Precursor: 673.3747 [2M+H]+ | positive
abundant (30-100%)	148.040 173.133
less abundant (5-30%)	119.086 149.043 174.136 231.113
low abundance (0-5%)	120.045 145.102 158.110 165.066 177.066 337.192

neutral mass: 336.1838
formula: C21H24N2O2
fragments: 173.133 C13H17+; 148.040 C8H6NO2+; 119.086 C9H11+
rdbe: 11
smiles: Cc1cccc(C2CCCCN2C(=O)c2cccc(C(N)=O)c2)c1C
instrument: Bruker timsTOF Pro 2
collision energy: 60 eV
ccs: 252.4
